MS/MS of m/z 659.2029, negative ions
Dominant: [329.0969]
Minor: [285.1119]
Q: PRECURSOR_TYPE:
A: [2M-H]-
Q: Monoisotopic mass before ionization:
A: 330.1050
Q: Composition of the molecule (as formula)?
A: C14H19FN2O4S
Q: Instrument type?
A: Bruker timsTOF Pro 2
Q: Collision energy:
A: 40 eV
Q: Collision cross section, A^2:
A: 230.6
